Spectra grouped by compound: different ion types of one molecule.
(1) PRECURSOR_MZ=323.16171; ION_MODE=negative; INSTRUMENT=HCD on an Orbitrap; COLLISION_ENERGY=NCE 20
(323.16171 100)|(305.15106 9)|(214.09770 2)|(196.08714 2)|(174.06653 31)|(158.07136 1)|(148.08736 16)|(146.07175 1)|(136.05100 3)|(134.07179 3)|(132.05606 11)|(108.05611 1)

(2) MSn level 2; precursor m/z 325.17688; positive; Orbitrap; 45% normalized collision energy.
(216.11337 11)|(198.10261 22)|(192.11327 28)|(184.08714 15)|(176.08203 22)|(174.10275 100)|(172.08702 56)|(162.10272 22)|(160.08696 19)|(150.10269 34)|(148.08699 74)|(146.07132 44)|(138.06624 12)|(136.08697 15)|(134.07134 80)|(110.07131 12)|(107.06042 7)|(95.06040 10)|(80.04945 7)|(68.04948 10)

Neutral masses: 324.1690 from 323.16171 as [M-H]-; 324.1696 from 325.17688 as [M+H]+.
1. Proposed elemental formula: C17H20N6O
2. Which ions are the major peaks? from the [M-H]- precursor, 305.15106 C17H17N6-; 174.06653 C9H8N3O-; 148.08736 C8H10N3-; 132.05606 C7H6N3-
3. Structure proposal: Cc1cc(NCC2CCC(c3nc(C4CC4)n[nH]3)O2)c(C#N)cn1
4. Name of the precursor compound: 4-({[(2R,5S)-5-(3-cyclopropyl-1H-1,2,4-triazol-5-yl)oxolan-2-yl]methyl}amino)-6-methylpyridine-3-carbonitrile
